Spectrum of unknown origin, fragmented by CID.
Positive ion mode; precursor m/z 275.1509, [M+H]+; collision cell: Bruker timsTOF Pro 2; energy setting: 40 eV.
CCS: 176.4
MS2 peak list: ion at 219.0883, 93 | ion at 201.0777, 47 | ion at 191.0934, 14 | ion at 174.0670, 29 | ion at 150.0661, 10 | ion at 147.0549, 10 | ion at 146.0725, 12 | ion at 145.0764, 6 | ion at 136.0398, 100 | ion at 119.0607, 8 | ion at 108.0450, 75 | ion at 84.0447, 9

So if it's [M+H]+, the molecule itself is 275.1509 - 1.0073 = 274.1436 Da.
My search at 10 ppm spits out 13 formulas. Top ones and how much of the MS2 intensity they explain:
C14H18N4O2 +2.4 ppm, 100%
C12H23N2O3P -3.7 ppm, 68%
C9H19ClN8 +5.5 ppm, 89%
Best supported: C14H18N4O2, mass error +2.4 ppm, RDBE 8.
Annotated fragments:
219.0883 C10H11N4O2+, loss of butene (C4H8)
201.0777 C10H9N4O+, loss of C4H10O
191.0934 C9H11N4O+, loss of C5H8O
147.0549 C8H7N2O+, loss of C6H12N2O
146.0725 C8H8N3+, loss of C6H11NO2
136.0398 C7H6NO2+, loss of C7H13N3
108.0450 C6H6NO+, loss of C8H13N3O
Hence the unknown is Cc1cc(C(=O)Nc2cnn(C(C)(C)C)c2)cc(O)n1, corresponding to C14H18N4O2.
